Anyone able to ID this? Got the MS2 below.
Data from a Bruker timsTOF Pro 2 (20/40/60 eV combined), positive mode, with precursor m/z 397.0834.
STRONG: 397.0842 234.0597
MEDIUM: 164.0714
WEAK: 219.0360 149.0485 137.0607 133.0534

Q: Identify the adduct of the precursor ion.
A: [M+H]+
Q: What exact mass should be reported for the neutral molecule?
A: 396.0755
Q: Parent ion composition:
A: C18H16F3N2O3S+
Q: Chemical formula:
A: C18H15F3N2O3S
Q: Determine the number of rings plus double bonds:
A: 11
Q: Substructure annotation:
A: methoxy; benzene ring; pyridine; thiazole; trifluoromethyl
Q: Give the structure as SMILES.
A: COc1ccc(-c2nc(Cn3cc(C(F)(F)F)ccc3=O)cs2)c(OC)c1
